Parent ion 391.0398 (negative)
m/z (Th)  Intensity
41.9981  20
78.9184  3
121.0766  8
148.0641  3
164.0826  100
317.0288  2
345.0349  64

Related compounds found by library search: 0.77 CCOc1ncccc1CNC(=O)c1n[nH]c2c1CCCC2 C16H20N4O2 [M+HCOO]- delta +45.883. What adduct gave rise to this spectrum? [M+HCOO]-. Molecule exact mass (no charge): 346.0429. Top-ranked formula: C15H15BrN4O. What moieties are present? amide; benzene ring; pyrazole; aryl bromide. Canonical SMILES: O=C(NN=Cc1ccc(Br)cc1)c1n[nH]c2c1CCCC2. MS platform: Orbitrap ID-X, MSn scans merged into one pseudo-MS2. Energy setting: NCE 15/20/40/60 merged.
